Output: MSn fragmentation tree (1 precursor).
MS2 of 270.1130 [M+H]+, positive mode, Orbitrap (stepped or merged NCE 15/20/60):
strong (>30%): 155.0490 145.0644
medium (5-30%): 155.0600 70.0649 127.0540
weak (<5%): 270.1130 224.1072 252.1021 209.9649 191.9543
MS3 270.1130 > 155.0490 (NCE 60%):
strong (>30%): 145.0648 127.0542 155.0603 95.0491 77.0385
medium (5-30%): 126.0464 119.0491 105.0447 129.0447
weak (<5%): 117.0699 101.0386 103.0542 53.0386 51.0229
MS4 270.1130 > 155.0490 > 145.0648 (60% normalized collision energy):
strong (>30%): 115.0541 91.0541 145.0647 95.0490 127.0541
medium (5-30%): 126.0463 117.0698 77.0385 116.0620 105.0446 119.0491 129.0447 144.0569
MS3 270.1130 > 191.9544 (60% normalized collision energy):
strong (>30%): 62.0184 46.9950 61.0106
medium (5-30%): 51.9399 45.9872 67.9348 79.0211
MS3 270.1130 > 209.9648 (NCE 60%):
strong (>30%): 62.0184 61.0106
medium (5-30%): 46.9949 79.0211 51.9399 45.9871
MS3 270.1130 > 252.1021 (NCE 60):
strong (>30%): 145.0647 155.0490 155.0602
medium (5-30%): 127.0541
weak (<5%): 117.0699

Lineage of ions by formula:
C16H16NO3+ -(C5H9NO2)-> C11H7O+
C16H16NO3+ -(H2O)-> C16H14NO2+
Q: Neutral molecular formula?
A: C16H15NO3
Q: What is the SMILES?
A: O=C(NC1(C(=O)O)CCC1)c1ccc2ccccc2c1
